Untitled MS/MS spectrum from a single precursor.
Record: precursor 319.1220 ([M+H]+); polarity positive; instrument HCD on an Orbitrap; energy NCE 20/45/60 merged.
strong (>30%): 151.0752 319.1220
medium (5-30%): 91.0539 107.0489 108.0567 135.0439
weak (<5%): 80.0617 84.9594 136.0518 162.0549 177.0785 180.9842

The [M+H]+ assignment implies a neutral mass of 319.1220 - 1.0073 = 318.1147 Da.
28 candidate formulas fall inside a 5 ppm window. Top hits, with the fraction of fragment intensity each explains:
C15H18N4O2S -1.0 ppm, 97%
C12H16F2N4O4 +2.4 ppm, 97%
C17H19ClN2O2 +3.8 ppm, 97%
The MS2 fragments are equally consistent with C15H18N4O2S and with C12H16F2N4O4; C15H18N4O2S is the formula (-1.0 ppm, RDBE 9).
Fragment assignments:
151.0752 C9H11O2+, loss of C6H8N4S
136.0518 C8H8O2+, loss of C7H11N4S
135.0439 C8H7O2+, loss of C7H12N4S
107.0489 C7H7O+, loss of C8H12N4OS; hydroxybenzyl
91.0539 C7H7+, loss of C8H12N4O2S; benzyl/tropylium
Product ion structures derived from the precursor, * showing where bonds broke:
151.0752 *Cc1ccc(OC)c(OC)c1
136.0518 *c1ccc(OC)c(OC)c1
135.0439 *c1ccc(OC)c(OC)c1
Structure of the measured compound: 6-(3,4-dimethoxybenzyl)-3-isopropyl[1,2,4]triazolo[3,4-b][1,3,4]thiadiazole, C15H18N4O2S, COc1ccc(Cc2nn3c(C(C)C)nnc3s2)cc1OC.
